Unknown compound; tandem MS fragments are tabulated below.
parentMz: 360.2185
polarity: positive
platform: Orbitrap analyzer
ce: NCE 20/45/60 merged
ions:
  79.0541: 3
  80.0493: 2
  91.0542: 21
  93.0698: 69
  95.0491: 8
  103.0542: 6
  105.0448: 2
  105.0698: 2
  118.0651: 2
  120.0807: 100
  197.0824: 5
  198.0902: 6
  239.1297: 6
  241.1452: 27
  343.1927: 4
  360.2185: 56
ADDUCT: [M+H]+
NEUTRAL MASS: 359.2110
PRECURSOR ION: C22H26N5+
FRAGMENTS: 241.1452 C14H17N4+, 120.0807 C8H10N+, 93.0698 C7H9+
FORMULA: C22H25N5
RDBE: 13
CLASS: Organoheterocyclic compounds > Quinolines and derivatives > Imidazoquinolines
SMILES: CCCCc1nc2c(N)nc3ccccc3c2n1Cc1ccc(CN)cc1
NAME: TLR7/8 agonist 1
